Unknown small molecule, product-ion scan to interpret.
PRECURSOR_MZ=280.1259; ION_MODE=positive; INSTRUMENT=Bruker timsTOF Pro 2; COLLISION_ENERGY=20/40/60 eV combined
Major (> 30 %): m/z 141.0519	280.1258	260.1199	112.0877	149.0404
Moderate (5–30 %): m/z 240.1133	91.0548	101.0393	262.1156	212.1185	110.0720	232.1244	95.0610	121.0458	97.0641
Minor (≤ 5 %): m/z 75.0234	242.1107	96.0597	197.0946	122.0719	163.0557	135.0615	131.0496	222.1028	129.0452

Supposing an [M+H]+ ion, M works out to 280.1259 - 1.0073 = 279.1186 Da.
Mass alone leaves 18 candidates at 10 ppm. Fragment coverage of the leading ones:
C14H15F2N3O +1.1 ppm, 93%
C9H13N9O2 -2.1 ppm, 60%
C11H16F3N3O2 -3.0 ppm, 70%
C17H14FN3 +5.2 ppm, 56%
The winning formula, C14H15F2N3O, shows a +1.1 ppm deviation and RDBE 8.
Candidate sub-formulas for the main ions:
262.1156 C14H14F2N3+, loss of water (H2O)
260.1199 C14H15FN3O+, loss of hydrogen fluoride (FH)
240.1133 C14H14N3O+, loss of F2H2
232.1244 C13H15FN3+, loss of CHFO
212.1185 C13H14N3+, loss of CH2F2O
149.0404 C9H6FO+, loss of C5H10FN3
141.0519 C8H7F2+, loss of C6H9N3O
112.0877 C5H10N3+, loss of C9H6F2O
75.0234 C6H3+, loss of C8H13F2N3O
Proposed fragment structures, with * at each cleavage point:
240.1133 *C(*)c1cccc(CC(=O)Nc2[nH]nc(C)c2C)c1
141.0519 *Cc1cccc(C(F)F)c1
112.0877 *Nc1[nH]nc(C)c1C
75.0234 *c1cccc(*)c1
Structure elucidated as Cc1n[nH]c(NC(=O)Cc2cccc(C(F)F)c2)c1C; its formula is C14H15F2N3O.
